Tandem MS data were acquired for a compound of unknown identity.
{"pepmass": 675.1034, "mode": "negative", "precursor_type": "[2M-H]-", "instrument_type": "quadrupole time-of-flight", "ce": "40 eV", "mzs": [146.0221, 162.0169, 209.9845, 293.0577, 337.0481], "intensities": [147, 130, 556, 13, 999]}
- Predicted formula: C12H13F3N2O4S
- Annotation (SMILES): O=C(O)C1CCCCN1S(=O)(=O)c1cccnc1C(F)(F)F
